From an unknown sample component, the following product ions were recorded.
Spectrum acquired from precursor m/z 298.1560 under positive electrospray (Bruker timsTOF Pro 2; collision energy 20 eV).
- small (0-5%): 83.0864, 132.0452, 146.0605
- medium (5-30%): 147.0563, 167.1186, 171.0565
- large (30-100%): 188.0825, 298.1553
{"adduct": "[M+H]+", "precursor_ion": "C17H20N3O2+", "fragments": "188.0825 C10H10N3O+, 167.1186 C9H15N2O+, 147.0563 C8H7N2O+, 132.0452 C8H6NO+, 83.0864 C6H11+", "formula": "C17H19N3O2", "groups": "benzene ring, indole", "name": "5-[(5-cyclohexyl-1,2,4-oxadiazol-3-yl)methoxy]-1H-indole", "smiles": "c1cc2cc(OCc3noc(C4CCCCC4)n3)ccc2[nH]1"}
